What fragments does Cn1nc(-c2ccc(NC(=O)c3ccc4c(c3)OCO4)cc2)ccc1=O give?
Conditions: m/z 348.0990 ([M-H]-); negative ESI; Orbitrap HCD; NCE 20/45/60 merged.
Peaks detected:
- dominant (over 30%): 348.0987 [C19H14N3O4-]
- intermediate (5 to 30%): 320.1032 [C18H14N3O3-] / 200.0819 [C11H10N3O-] / 121.0288 [C7H5O2-] / 93.0339 [C6H5O-] / 91.0182 [C6H3O-] / 41.9980 [CNO-]
- minor (up to 5%): 318.0880 [C18H12N3O3-] / 226.0618 [C12H8N3O2-]
